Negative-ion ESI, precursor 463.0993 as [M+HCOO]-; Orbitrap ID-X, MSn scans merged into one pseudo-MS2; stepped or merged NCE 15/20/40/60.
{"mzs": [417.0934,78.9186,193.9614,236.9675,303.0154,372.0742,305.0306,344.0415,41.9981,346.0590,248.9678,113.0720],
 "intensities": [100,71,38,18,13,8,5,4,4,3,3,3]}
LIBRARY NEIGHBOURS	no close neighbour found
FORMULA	C19H23BrN4O2
SMILES	NC(=O)C1CCCN1C1CCN(C(=O)c2cc3c(Br)cccc3[nH]2)CC1
